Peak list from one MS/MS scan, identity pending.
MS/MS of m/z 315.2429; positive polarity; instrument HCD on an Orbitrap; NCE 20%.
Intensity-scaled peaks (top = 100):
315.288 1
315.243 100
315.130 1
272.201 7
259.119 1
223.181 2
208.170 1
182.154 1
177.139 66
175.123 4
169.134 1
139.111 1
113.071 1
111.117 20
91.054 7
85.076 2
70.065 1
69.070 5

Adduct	[M+H]+
Neutral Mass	314.2358
Precursor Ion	C20H31N2O+
Fragments	272.201 C18H26NO+, 177.139 C11H17N2+, 175.123 C11H15N2+, 111.117 C8H15+, 91.054 C7H7+, 69.070 C5H9+
Formula	C20H30N2O
Smiles	CCC1CCC(C(=O)N2CCN(Cc3ccccc3)CC2)CC1
